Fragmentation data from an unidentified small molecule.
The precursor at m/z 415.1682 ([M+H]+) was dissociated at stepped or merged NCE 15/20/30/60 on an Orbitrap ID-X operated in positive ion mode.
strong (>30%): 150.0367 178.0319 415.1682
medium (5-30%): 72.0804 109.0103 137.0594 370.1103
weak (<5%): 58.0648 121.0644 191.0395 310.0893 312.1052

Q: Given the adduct [M+H]+, what is the neutral mass? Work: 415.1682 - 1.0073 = 414.1609 Da.
formula_candidates=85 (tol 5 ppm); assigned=C22H26N2O4S; error=-1.0 ppm; rdbe=11
Product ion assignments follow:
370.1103 C20H20NO4S+, loss of dimethylamine or ethylamine (C2H7N)
312.1052 C18H18NO2S+, loss of C4H9NO2
310.0893 C18H16NO2S+, loss of C4H11NO2
191.0395 C10H9NOS+, loss of C12H18NO3
178.0319 C9H8NOS+, loss of C13H19NO3
150.0367 C8H8NS+, loss of C14H19NO4
121.0644 C8H9O+, loss of C14H18N2O3S
109.0103 C6H5S+, loss of C16H22N2O4
72.0804 C4H10N+, loss of C18H17NO4S
Product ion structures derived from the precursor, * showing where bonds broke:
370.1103 *CCN1C(=O)C(OC(C)=O)C(c2ccc(OC)cc2)Sc2ccccc21
312.1052 *CCN1C(=O)C(*)C(c2ccc(OC)cc2)Sc2ccccc21
310.0893 *CCN1C(=O)C(*)C(c2ccc(OC)cc2)Sc2ccccc21
121.0644 *C(*)c1ccc(OC)cc1
Matched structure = diltiazem, C22H26N2O4S, COc1ccc(C2Sc3ccccc3N(CCN(C)C)C(=O)C2OC(C)=O)cc1
Chemical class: Organoheterocyclic compounds > Benzothiazepines
